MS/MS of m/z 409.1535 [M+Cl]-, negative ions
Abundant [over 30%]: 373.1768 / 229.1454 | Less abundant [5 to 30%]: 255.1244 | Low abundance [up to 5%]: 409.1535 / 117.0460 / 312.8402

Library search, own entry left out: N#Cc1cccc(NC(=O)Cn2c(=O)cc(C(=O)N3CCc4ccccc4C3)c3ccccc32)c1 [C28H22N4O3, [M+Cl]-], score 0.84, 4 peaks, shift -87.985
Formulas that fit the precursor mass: C19H32FO2PS (-1.0 ppm), C14H27N6O4P (+2.6 ppm), C21H22N6O (-3.8 ppm); 37 CHNOPSFCl formulas within 5 ppm
Formula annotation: C21H22N6O
Q: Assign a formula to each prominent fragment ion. 373.1768 C21H21N6O-; 255.1244 C14H15N4O-; 229.1454 C13H17N4-
What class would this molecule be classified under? N-phenylureas
Please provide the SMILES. CN1CCC(NC(=O)Nc2ccc(C#N)cc2)CC1c1nc2ccccc2[nH]1
So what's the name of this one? Glasdegib
Which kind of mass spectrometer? Orbitrap ID-X
Which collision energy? NCE 20
